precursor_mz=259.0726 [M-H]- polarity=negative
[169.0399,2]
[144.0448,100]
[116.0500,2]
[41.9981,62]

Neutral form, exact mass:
260.0797
Which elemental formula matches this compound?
C13H12N2O4
Annotated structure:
O=C(O)CCNC(=O)c1cc2ccccc2c(=O)[nH]1
What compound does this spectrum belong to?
3-[(1-oxo-1,2-dihydroisoquinolin-3-yl)formamido]propanoic acid
Which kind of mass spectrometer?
Orbitrap ID-X
Collision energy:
NCE 60%
